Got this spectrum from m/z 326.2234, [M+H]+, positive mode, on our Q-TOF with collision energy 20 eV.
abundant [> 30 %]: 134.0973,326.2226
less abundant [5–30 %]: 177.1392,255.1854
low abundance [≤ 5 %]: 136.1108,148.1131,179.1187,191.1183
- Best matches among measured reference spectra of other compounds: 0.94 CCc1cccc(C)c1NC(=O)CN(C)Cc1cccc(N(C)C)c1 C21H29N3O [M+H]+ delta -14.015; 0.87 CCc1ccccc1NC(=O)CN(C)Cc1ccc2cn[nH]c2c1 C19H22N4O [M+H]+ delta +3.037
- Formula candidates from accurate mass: C20H27N3O (+2.2 ppm), C13H24FN9 (+6.9 ppm), C13H32N3O4P (+9.5 ppm); 16 CHNOPSFCl formulas within 10 ppm
- Formula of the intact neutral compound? C20H27N3O
- Elemental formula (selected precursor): C20H28N3O+
- Major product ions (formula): 255.1854 C17H23N2+, 177.1392 C11H17N2+, 134.0973 C9H12N+
- Molecular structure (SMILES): Cc1ccc(NC(=O)CN(C)Cc2cccc(N(C)C)c2)c(C)c1
